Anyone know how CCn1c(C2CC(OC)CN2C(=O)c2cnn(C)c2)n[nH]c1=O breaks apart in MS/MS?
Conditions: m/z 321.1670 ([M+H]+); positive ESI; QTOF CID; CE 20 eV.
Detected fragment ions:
<pre>
- 321.168;100
- 222.099;34
- 208.109;11
- 182.093;3
- 164.083;12
- 109.040;48
- 100.076;12
</pre>
